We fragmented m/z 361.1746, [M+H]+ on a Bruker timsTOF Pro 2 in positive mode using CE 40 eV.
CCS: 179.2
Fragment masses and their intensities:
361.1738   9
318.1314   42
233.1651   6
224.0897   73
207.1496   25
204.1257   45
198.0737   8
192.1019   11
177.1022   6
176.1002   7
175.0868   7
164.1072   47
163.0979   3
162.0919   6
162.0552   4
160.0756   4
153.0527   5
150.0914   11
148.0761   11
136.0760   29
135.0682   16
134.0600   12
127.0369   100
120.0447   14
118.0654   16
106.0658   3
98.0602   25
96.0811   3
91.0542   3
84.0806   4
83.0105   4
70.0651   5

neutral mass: 360.1661
precursor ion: C17H24F3N2O3+
fragments: 224.0897 C9H13F3NO2+, 164.1072 C10H14NO+, 127.0369 C4H6F3O+
formula: C17H23F3N2O3
groups: amide, aniline nitrogen, benzene ring, piperazine, trifluoromethyl
smiles: C(C)(OCC(F)(F)F)C(=O)N1CCN(c2ccccc2OCC)CC1
name: 1-[4-(2-ethoxyphenyl)piperazin-1-yl]-2-(2,2,2-trifluoroethoxy)propan-1-one
